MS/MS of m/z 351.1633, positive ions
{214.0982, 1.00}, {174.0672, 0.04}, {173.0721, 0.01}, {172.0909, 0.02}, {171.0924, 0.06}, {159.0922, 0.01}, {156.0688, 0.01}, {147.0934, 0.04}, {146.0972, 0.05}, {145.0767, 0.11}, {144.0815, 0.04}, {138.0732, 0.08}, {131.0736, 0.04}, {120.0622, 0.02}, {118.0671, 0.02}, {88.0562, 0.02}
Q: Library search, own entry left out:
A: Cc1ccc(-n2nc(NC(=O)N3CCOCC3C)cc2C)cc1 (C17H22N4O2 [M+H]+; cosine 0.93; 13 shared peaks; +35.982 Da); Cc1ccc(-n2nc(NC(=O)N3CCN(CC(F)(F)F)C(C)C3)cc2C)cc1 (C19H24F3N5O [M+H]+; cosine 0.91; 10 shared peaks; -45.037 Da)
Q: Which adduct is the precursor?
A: [M+H]+
Q: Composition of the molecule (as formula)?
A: C17H20F2N4O2
Q: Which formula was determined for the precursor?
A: C17H21F2N4O2+
Q: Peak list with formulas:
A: 145.0767 C6H10FN2O+, 138.0732 C5H10F2NO+
Q: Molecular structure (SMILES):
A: Cc1ccc(-n2nc(NC(=O)N3CCOCC(F)(F)C3)cc2C)cc1
Q: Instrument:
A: Bruker timsTOF Pro 2
Q: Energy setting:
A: 40 eV
Q: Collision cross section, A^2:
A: 184.1
